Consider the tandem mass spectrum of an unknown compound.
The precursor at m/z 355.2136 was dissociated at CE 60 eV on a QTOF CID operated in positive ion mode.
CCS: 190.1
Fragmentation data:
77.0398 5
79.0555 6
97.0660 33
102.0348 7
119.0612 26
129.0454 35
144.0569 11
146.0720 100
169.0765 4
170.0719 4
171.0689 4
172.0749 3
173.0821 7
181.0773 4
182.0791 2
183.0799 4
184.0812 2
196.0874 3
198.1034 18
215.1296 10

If [M+H]+ is correct, the neutral compound is 355.2136 - 1.0073 = 354.2063 Da.
Candidates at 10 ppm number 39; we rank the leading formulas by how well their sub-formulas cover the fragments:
C20H26N4O2 +2.1 ppm, 99%
C13H23FN10O +6.5 ppm, 89%
C16H22N10 +9.7 ppm, 88%
Formula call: C20H26N4O2 | +2.1 ppm | RDBE 10
The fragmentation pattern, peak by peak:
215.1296 C12H15N4+, loss of C8H12O2
198.1034 C12H12N3+, loss of C8H15NO2
173.0821 C9H9N4+, loss of C11H18O2
146.0720 C8H8N3+, loss of C12H19NO2
144.0569 C8H6N3+, loss of C12H21NO2
129.0454 C8H5N2+, loss of C12H22N2O2
97.0660 C6H9O+, loss of C14H18N4O
79.0555 C6H7+, loss of C14H20N4O2
77.0398 C6H5+, loss of C14H22N4O2; phenyl
For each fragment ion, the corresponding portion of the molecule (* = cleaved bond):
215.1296 *Nc1nc2ccccc2nc1N1CCCC1
198.1034 *c1nc2ccccc2nc1N1CCCC1
146.0720 *Nc1nc2ccccc2nc1*
144.0569 *Nc1nc2ccccc2nc1*
The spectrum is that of 3-(oxan-3-yl)-N-[3-(pyrrolidin-1-yl)quinoxalin-2-yl]propanamide, C20H26N4O2, SMILES O=C(CCC1CCCOC1)Nc1nc2ccccc2nc1N1CCCC1.
